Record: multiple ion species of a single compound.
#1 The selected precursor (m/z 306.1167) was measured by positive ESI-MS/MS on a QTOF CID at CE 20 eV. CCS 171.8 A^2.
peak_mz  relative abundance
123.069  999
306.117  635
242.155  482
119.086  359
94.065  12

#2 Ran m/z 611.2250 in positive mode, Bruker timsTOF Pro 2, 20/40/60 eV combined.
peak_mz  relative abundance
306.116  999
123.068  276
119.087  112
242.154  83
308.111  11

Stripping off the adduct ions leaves 305.1094 from 306.1167 as [M+H]+; 305.1089 from 611.2250 as [2M+H]+.
Formula: C16H19NO3S
Fragments: from the [2M+H]+ precursor, 306.116 C16H20NO3S+, 123.068 C7H9NO+, 119.087 C9H11+
Smiles: Cc1ccc(C)c(CS(=O)(=O)Cc2ccn(C)c(=O)c2)c1
